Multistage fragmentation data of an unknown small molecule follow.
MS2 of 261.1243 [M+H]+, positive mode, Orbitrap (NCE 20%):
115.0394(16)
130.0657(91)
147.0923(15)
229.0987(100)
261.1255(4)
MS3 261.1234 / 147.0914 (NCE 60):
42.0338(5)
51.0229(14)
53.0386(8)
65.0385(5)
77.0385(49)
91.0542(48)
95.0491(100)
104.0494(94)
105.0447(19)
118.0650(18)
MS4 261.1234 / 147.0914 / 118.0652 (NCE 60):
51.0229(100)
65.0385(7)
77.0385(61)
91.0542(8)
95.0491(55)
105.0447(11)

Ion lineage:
C14H17N2O3+, minus C5H6O3 gives C9H11N2+, minus CH3N gives C8H8N+
Assigned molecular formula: C14H16N2O3. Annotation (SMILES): COC(=O)CCC(=O)N1CCC(c2ccccc2)=N1.
